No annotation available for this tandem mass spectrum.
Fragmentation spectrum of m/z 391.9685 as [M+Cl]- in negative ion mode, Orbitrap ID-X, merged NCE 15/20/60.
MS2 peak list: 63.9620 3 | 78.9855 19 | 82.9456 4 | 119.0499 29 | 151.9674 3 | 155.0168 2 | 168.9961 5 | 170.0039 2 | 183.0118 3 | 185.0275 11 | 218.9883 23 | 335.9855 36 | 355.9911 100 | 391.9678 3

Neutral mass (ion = [M+Cl]-): 391.9685 - 34.9694 = 356.9991 Da.
Elemental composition C12H14Cl2FNO4S (-3.8 ppm, RDBE 5), picked from 67 formulas within 5 ppm.
Fragment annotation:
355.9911 C12H13Cl2FNO4S-, loss of hydrogen chloride (ClH)
335.9855 C12H12Cl2NO4S-, loss of ClFH2
185.0275 C8H9O3S-, loss of C4H5Cl3FNO
183.0118 C8H7O3S-, loss of C4H7Cl3FNO
168.9961 C7H5O3S-, loss of C5H9Cl3FNO
151.9674 C4H4Cl2NO-, loss of C8H10ClFO3S
82.9456 CHCl2-, loss of C11H13ClFNO4S
78.9855 CH3O2S-, loss of C11H11Cl3FNO2
Each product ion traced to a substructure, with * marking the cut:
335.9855 *CC(NC(=O)C(Cl)Cl)C(O)c1ccc(S(C)(=O)=O)cc1
185.0275 *C(O)c1ccc(S(C)(=O)=O)cc1
183.0118 *C(O)c1ccc(S(C)(=O)=O)cc1
168.9961 *C(O)c1ccc(S(*)(=O)=O)cc1
Superclass/class: Benzenesulfonyl compounds
Taken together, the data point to Florfenicol (C12H14Cl2FNO4S; CS(=O)(=O)c1ccc(C(O)C(CF)NC(=O)C(Cl)Cl)cc1).
